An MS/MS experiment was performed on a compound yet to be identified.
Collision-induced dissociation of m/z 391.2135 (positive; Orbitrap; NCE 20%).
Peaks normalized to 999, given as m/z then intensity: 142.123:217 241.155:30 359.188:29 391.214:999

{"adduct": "[M+H]+", "neutral_mass": "390.2067", "formula": "C20H27FN4O3", "rdbe": "9", "smiles": "COCCN1CCCC1CNC(=O)CCc1nc(-c2ccc(C)c(F)c2)no1"}
